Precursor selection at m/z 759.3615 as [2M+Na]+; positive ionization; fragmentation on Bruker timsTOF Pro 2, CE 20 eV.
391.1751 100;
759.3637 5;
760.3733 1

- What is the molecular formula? C20H24N4O3
- Major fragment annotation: 391.1751 C20H24N4NaO3+
- Count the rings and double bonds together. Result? 11
